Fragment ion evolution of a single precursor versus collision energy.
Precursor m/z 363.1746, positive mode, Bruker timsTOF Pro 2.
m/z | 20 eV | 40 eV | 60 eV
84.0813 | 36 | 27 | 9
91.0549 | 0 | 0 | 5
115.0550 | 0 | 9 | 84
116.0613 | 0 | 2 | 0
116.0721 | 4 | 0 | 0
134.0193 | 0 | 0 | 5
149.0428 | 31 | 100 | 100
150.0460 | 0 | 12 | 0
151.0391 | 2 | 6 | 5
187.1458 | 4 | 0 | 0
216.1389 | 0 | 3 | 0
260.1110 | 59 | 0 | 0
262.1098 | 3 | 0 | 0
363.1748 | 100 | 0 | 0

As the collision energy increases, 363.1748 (C19H27N2O3S+) gives way to 149.0428 (C9H9S+) as the dominant ion.
{"adduct": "[M+H]+", "fragments": "260.1110 C15H18NOS+, 149.0428 C9H9S+, 115.0550 C9H7+, 84.0813 C5H10N+", "formula": "C19H26N2O3S", "smiles": "CCN(CC(=O)O)C1CCN(C(=O)C2SCCc3ccccc32)CC1"}
